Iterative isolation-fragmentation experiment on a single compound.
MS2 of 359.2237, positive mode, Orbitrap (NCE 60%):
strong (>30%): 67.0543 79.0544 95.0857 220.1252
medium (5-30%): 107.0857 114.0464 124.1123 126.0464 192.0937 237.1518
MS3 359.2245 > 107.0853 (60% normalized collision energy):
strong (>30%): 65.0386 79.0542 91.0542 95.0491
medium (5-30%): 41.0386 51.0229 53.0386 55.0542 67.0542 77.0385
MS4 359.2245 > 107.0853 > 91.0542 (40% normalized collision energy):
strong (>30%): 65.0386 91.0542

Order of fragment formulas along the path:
C20H28FN4O+ -(C12H17FN4O)-> C8H11+ -(CH4)-> C7H7+
{"adduct": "[M+H]+", "formula": "C20H27FN4O", "smiles": "O=C(NC12CCCC1N(c1cc(F)ncn1)CCC2)C1CC2CCCC21"}
